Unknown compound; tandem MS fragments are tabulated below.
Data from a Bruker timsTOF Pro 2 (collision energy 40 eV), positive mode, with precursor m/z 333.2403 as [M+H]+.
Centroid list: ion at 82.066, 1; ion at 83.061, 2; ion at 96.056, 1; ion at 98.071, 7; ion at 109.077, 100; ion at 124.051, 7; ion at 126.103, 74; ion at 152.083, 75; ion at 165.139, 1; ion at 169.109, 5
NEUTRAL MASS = 332.2325
PRECURSOR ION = C17H29N6O+
FRAGMENTS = 152.083 C7H10N3O+; 126.103 C6H12N3+; 109.077 C6H9N2+
FORMULA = C17H28N6O
RDBE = 7
GROUPS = urea, pyrazole
SMILES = CCc1cc(NC(=O)NC(C)c2cn(C(C)(C)C)nc2C)n(C)n1
